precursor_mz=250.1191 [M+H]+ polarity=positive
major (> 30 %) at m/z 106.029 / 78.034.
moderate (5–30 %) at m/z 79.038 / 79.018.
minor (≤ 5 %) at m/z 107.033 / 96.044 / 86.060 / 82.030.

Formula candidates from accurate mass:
C12H15N3O3 (+1.9 ppm), C10H17F2N3S (+2.8 ppm), C7H15F4N3O2 (+7.2 ppm), C10H12FN7 (-8.0 ppm), C12H18ClF2N (+9.0 ppm); 10 CHNOPSFCl formulas within 10 ppm
Which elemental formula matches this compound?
C12H15N3O3
Major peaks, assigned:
106.029 C6H4NO+, 79.018 C5H3O+, 78.034 C5H4N+
List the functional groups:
amide; tertiary amine; nitrile; morpholine; furan
Compound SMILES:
CNC(=O)C1CN(Cc2ccc(C#N)o2)CCO1
Which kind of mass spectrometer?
Bruker timsTOF Pro 2
Which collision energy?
60 eV
CCS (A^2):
157.4
